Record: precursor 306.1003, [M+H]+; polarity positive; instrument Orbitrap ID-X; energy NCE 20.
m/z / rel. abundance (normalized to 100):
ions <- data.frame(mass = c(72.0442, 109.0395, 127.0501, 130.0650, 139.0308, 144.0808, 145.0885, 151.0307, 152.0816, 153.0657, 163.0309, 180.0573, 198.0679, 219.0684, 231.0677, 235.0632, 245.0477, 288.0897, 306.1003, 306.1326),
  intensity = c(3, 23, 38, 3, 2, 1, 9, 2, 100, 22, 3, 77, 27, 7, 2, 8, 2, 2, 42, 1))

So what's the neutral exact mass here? 305.0931. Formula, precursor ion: C15H17ClN3O2+. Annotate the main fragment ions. 198.0679 C10H13ClNO+; 180.0573 C10H11ClN+; 152.0816 C7H10N3O+. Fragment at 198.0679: C10H13ClNO+. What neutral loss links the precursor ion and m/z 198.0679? C5H4N2O. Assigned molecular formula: C15H16ClN3O2. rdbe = 9. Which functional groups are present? amide, benzene ring, morpholine, pyrazole, aryl chloride. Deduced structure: Cc1cc(C(=O)N2CCOC(c3ccc(Cl)cc3)C2)n[nH]1.
